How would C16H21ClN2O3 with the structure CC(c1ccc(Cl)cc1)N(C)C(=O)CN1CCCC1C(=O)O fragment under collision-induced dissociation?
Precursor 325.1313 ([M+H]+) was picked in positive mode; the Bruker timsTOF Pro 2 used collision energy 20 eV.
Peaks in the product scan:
#m/z | RelativeIntensity
100.076 | 4
128.071 | 45
139.031 | 59
141.103 | 73
187.108 | 100
279.127 | 13
325.133 | 16
